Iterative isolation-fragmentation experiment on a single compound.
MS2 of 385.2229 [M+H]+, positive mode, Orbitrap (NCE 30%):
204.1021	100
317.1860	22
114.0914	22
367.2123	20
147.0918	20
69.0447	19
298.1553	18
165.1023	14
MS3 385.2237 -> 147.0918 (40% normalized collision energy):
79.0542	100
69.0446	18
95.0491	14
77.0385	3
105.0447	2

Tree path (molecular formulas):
C21H29N4O3+ -(C12H18N2O3)-> C9H11N2+
Write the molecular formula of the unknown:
C21H28N4O3
Any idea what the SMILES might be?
O=C(c1ccc(CNC2CC(Cn3cccn3)CC2O)cc1)N1CCOCC1
